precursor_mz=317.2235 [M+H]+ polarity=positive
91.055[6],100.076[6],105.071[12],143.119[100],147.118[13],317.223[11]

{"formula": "C19H28N2O2", "fragments": "147.118 C11H15+; 143.119 C7H15N2O+; 100.076 C5H10NO+", "smiles": "CCC(C)C(C(=O)N1CCCN(C(C)=O)CC1)c1ccccc1", "instrument": "Bruker timsTOF Pro 2", "collision_energy": "20 eV", "ccs": "171.4"}
